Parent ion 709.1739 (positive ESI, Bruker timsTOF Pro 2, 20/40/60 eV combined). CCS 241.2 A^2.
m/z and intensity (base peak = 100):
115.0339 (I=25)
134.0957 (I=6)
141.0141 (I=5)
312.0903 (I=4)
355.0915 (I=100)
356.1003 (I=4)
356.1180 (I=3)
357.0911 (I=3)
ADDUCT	[2M+H]+
NEUTRAL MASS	354.0820
FORMULA	C14H18N4O3S2
FRAGMENTS	115.0339 C4H7N2S+
SMILES	Cc1cnc(NC(=O)NCc2ccc(S(=O)(=O)N(C)C)cc2)s1
